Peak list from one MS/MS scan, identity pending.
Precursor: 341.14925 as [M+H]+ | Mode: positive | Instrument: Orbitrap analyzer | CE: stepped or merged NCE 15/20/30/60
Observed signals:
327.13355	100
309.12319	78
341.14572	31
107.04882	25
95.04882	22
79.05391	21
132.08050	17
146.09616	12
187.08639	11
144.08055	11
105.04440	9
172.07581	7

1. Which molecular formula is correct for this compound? C19H20N2O4
2. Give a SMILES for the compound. N(C(=O)COc1ccccc1)c1ccc2c(c1)CN(C(=O)OC)CC2
